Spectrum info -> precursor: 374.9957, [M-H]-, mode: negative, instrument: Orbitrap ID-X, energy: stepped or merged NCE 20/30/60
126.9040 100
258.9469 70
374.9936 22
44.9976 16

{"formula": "C11H13IN4O3", "rdbe": "7", "groups": "alcohol, pyrimidine", "smiles": "n1cnc2c(c(I)cn2C2CC(O)C(CO)O2)c1N"}
